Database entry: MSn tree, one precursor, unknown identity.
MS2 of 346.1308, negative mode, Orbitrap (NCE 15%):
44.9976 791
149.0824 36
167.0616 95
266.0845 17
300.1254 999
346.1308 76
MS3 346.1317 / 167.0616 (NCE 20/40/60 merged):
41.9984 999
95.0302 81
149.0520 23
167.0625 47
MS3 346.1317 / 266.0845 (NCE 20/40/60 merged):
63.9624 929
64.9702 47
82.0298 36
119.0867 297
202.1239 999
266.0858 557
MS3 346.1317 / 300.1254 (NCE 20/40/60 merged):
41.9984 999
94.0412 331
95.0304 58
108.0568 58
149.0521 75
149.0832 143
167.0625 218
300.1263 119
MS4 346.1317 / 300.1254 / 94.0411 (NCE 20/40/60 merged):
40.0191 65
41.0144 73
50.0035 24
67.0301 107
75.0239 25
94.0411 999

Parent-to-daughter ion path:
C16H17FN5O3-, minus C2H8O3 gives C14H9FN5-
C16H17FN5O3-, minus CH2O2 gives C15H15FN5O-, minus C11H11FN2O gives C4H4N3-
{"adduct": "[M+HCOO]-", "formula": "C15H16FN5O", "smiles": "O=C(NCc1ccc(F)cc1)NC1CN(c2cnccn2)C1"}
